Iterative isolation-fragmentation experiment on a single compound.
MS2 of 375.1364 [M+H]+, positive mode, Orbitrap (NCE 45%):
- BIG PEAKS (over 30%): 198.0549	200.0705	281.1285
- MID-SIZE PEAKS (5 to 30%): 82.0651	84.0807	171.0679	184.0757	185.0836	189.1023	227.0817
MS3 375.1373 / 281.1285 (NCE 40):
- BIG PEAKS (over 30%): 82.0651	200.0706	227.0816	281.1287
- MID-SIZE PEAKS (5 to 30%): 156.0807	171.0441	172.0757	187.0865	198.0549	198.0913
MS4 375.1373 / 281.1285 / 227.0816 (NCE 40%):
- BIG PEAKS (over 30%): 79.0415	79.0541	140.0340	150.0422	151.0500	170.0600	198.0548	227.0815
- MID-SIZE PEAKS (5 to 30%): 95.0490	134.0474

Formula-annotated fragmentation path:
C19H23N2O4S+, minus C2H6O2S gives C17H17N2O2+, minus C4H6 gives C13H11N2O2+
formula	C19H22N2O4S
smiles	CCS(=O)(=O)C1CCN(C(=O)c2cnccc2Oc2ccccc2)CC1
